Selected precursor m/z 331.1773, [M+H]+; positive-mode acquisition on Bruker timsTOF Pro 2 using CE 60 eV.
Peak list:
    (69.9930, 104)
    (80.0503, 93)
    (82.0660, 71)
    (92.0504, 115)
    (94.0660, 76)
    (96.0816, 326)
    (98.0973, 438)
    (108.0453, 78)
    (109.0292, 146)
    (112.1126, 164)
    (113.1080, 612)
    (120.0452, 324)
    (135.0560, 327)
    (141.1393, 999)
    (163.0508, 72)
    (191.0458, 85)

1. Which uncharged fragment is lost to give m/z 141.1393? C9H6N2O3
2. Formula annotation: C17H22N4O3
3. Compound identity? 9-methyl-N-[5-(2-methylfuran-3-yl)-1,2-oxazol-3-yl]-3,9-diazabicyclo[4.2.1]nonane-3-carboxamide
4. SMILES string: Cc1occc1-c1cc(NC(=O)N2CCC3CCC(C2)N3C)no1
